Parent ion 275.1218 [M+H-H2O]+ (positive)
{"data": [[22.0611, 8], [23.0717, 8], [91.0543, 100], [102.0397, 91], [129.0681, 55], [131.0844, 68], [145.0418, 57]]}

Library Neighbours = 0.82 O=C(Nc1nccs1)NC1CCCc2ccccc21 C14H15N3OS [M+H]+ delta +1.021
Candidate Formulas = C15H20N2O2S (+1.8 ppm), C12H19ClF2N4 (-5.3 ppm), C12H18F2N2O4 (+5.6 ppm); 29 CHNOPSFCl formulas within 10 ppm
Formula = C15H20N2O2S
Fragments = 145.0418 C5H9N2OS+; 131.0844 C10H11+; 129.0681 C10H9+; 91.0543 C7H7+
Diagnostic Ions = 91.0543 = benzyl/tropylium
Smiles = CC1c2ccccc2CC1NC(=O)NC1CCS(=O)C1
Instrument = Bruker timsTOF Pro 2
Collision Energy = 40 eV
Ccs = 158.7
